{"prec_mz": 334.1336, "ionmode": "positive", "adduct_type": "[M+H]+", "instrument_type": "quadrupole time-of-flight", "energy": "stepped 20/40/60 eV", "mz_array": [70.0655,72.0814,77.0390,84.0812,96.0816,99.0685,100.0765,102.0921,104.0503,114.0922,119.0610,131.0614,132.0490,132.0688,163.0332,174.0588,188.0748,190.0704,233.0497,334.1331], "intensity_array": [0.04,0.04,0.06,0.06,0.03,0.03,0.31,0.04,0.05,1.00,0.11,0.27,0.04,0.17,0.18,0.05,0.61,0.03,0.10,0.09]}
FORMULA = C15H19N5O2S
SMILES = C(=O)(CSCc1nnnn1-c1ccccc1)N1CCOC(C)C1
